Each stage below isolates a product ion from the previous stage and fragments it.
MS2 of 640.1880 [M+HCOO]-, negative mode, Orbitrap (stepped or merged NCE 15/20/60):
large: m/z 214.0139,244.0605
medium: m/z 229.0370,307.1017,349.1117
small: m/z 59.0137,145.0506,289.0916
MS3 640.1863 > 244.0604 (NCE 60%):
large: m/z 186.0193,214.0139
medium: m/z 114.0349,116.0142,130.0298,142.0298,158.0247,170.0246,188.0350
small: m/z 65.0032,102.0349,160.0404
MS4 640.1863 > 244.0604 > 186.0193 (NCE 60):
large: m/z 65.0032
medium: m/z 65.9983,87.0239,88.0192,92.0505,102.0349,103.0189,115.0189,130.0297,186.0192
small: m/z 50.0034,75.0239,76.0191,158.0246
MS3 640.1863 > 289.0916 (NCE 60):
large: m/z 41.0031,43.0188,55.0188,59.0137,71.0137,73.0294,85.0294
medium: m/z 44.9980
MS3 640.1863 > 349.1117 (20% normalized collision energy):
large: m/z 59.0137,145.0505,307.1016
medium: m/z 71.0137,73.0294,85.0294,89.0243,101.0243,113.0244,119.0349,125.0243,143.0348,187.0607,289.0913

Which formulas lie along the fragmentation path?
C28H34NO16- -(C15H24O12)-> C13H10NO4- -(C3H6O)-> C10H4NO3-
C28H34NO16- -(C16H17NO8)-> C12H17O8-
C28H34NO16- -(C14H13NO6)-> C14H21O10-
- What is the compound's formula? C27H33NO14
- Into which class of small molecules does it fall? Carbohydrates and carbohydrate conjugates
- Proper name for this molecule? Haplosidine
- Report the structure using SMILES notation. COc1c2ccoc2nc2c(OC)c(OC3OC(C)C(O)C(OC4OC(CO)C(O)C(O)C4O)C3OC(C)=O)ccc12
- Taxa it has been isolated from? Haplophyllum acutifolium
